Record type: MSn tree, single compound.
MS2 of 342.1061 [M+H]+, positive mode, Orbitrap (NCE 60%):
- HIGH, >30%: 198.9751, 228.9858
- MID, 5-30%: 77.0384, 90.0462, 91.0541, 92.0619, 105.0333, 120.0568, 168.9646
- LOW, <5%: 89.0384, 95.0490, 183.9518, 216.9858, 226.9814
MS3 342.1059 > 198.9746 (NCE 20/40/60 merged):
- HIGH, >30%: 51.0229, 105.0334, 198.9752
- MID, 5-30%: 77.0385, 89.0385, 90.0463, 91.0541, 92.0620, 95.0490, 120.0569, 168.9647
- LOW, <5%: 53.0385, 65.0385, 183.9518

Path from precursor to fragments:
C16H25BrNO2+ -(C8H17NO)-> C8H8BrO+
Q: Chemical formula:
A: C16H24BrNO2
Q: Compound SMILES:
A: O(C)c1cc(OC)c(Br)cc1CNC1CCCCCC1
